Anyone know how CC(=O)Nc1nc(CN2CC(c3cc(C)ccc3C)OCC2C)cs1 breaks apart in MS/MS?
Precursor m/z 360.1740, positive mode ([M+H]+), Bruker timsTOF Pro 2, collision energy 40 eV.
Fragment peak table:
96.0449 5 C5H6NO+
113.0172 100 C4H5N2S+
155.0276 44 C6H7N2OS+
174.1282 29 C12H16N+
184.1126 5 C13H14N+
206.1540 6 C13H20NO+
231.0956 6 C13H15N2S+
243.0957 7 C14H15N2S+
